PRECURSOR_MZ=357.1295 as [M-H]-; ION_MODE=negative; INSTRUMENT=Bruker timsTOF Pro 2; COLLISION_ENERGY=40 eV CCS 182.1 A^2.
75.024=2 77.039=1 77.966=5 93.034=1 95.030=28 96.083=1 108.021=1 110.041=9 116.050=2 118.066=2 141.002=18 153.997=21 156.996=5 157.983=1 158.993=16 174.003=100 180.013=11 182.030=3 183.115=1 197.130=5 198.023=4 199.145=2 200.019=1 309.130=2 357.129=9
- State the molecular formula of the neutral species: C16H23FN2O4S
- Identify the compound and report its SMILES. COC(C1CC1)C(C)NC(=O)C(C)NS(=O)(=O)c1ccccc1F
- Annotated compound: (2S)-N-(1-cyclopropyl-1-methoxypropan-2-yl)-2-(2-fluorobenzenesulfonamido)propanamide
